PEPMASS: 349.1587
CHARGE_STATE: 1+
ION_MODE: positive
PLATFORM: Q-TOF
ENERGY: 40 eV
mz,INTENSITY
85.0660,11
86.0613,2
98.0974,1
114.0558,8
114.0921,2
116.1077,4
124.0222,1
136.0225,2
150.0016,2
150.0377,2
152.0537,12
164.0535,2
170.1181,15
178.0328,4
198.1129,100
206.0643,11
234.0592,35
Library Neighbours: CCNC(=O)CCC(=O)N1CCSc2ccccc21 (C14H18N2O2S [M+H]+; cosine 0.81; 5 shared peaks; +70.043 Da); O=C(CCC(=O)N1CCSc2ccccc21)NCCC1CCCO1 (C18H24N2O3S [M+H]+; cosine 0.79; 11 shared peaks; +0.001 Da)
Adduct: [M+H]+
Neutral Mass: 348.1508
Formula: C18H24N2O3S
Smiles: CN(CC1CCCO1)C(=O)CCC(=O)N1CCSc2ccccc21
